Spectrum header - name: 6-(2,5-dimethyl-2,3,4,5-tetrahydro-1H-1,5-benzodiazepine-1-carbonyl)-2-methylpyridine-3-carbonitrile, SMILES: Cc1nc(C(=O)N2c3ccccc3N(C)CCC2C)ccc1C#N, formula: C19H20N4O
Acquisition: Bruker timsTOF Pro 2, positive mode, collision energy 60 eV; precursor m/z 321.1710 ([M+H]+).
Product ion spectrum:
90.034 = 63 (C6H4N+); 92.050 = 88 (C6H6N+); 117.045 = 149 (C7H5N2+); 119.061 = 110 (C7H7N2+); 130.066 = 40 (C9H8N+); 131.062 = 52 (C8H7N2+)
132.070 = 45 (C8H8N2+); 133.077 = 999 (C8H9N2+); 144.081 = 48 (C10H10N+); 145.078 = 47 (C9H9N2+); 146.087 = 71; 147.056 = 29 (C8H7N2O+)
147.092 = 60 (C9H11N2+); 161.108 = 87 (C10H13N2+); 249.114 = 29 (C15H13N4+)
Ion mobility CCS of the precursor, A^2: 175.3
